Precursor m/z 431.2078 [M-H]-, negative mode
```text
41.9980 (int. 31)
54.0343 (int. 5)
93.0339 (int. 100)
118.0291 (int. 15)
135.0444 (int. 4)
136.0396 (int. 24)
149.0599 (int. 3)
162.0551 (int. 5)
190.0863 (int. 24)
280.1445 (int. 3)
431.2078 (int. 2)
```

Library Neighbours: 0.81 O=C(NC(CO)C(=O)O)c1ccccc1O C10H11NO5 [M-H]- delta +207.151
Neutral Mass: 432.2161
Formula: C25H28N4O3
Groups: amide; methoxy; benzene ring; piperidine; pyrazole
Smiles: O(C)c1ccccc1C(=O)NC1CCN(C(=O)c2cc(-c3ccc(C)cc3C)n[nH]2)CC1
Instrument: Orbitrap ID-X
Collision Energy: NCE 60%
